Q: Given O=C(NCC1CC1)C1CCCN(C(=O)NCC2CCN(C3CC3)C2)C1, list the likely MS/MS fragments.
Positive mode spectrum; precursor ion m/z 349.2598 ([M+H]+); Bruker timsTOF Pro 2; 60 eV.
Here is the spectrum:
80.050 (15, C5H6N+), 82.066 (37, C5H8N+), 84.082 (43, C5H10N+), 96.081 (6, C6H10N+), 100.076 (3, C5H10NO+), 112.076 (15, C6H10NO+), 122.097 (45, C8H12N+), 124.113 (18, C8H14N+), 125.072 (81, C6H9N2O+), 154.123 (7, C9H16NO+), 165.139 (3, C10H17N2+), 167.119 (100, C9H15N2O+), 183.150 (6, C10H19N2O+)
